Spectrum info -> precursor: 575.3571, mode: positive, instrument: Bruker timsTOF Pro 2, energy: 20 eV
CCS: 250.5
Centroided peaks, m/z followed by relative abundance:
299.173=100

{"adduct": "[2M+Na]+", "neutral_mass": "276.1838", "formula": "C16H24N2O2", "fragments": "299.173 C16H24N2NaO2+"}
